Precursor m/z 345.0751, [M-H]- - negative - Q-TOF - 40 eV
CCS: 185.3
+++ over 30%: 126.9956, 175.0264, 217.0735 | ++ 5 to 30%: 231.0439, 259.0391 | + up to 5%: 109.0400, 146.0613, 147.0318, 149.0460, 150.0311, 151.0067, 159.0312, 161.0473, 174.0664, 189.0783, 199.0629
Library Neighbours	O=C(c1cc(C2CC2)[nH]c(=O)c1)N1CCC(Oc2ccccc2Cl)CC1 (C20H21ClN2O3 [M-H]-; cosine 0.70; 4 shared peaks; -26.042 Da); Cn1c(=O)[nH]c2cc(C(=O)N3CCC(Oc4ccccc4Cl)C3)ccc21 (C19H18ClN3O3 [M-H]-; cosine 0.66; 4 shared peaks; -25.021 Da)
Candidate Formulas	C14H16F6OS (-0.7 ppm), C16H15ClN4O3 (-2.6 ppm), C10H20Cl2N4O5 (+3.8 ppm), C11H18ClF3N4OS (-5.3 ppm), C12H18F4N2OS2 (+7.8 ppm); 109 CHNOPSFCl formulas within 10 ppm
Formula	C16H15ClN4O3
Fragments	259.0391 C12H8ClN4O-; 231.0439 C11H8ClN4-; 217.0735 C10H9N4O2-; 175.0264 C7H3N4O2-; 126.9956 C6H4ClO-
Groups	amide; benzene ring; furan; aryl chloride
Smiles	CC(C)(Oc1ccc(Cl)cc1)C(=O)Nc1nnc(-c2ccoc2)[nH]1
